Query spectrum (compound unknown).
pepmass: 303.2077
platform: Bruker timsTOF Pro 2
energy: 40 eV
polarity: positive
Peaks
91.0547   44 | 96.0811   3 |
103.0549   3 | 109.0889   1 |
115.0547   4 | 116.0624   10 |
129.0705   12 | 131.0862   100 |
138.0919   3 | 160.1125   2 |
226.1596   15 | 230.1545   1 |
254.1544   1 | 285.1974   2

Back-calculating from [M+H]+, 303.2077 - 1.0073 yields a neutral mass of 302.2004 Da.
A 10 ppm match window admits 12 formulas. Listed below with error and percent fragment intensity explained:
C18H26N2O2 +3.3 ppm, 99%
C11H23FN8O +8.4 ppm, 38%
C13H24F2N6 -8.7 ppm, 36%
On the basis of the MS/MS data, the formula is C18H26N2O2 (+3.3 ppm; 7 rings and double bonds).
Main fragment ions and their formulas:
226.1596 C16H20N+, loss of C2H7NO2
131.0862 C10H11+, loss of C8H16N2O2
129.0705 C10H9+, loss of C8H18N2O2
116.0624 C9H8+, loss of C9H19N2O2
91.0547 C7H7+, loss of C11H20N2O2; benzyl/tropylium
Structure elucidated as CNC(=O)CC1(O)CCCN(CCC=Cc2ccccc2)C1; its formula is C18H26N2O2.
